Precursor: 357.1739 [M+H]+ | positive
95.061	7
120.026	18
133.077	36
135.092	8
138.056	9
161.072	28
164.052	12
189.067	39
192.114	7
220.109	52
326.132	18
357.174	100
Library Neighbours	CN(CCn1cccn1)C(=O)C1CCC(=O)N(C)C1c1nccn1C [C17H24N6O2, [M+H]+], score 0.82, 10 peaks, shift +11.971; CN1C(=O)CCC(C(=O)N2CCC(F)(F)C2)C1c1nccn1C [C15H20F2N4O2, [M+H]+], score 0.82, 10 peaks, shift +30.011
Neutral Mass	356.1660
Formula	C16H22F2N4O3
Neutral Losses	CH5N (methylamine) to 326.132
Rdbe	7
Smiles	CN1C(=O)CCC(C(=O)N2CCOCC(F)(F)C2)C1c1nccn1C
Instrument	Bruker timsTOF Pro 2
Collision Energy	20/40/60 eV combined
Ccs	173.0
